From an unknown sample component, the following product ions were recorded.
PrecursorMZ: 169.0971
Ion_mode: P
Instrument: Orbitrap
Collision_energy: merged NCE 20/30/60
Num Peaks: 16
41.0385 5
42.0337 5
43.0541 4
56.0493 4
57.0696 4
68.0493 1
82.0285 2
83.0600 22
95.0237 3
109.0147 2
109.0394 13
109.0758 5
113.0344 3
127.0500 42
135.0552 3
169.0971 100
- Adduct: [M+H]+
- what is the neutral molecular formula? C8H12N2O2
- What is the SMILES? CC(C)c1nn(C)cc1C(=O)O
